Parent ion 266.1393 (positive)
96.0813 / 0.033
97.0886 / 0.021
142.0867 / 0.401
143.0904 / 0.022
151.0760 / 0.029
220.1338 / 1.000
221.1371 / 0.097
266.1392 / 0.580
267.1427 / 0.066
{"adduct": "[M+H]+", "neutral_mass": "265.1314", "formula": "C14H19NO4", "fragments": "220.1338 C13H18NO2+, 142.0867 C7H12NO2+, 96.0813 C6H10N+", "groups": "carboxylic acid, methoxy, tertiary amine, benzene ring, pyrrolidine", "smiles": "COc1ccc(OCCN2CCCC2C(=O)O)cc1", "instrument": "Bruker timsTOF Pro 2", "collision_energy": "20 eV", "ccs": "163.2"}
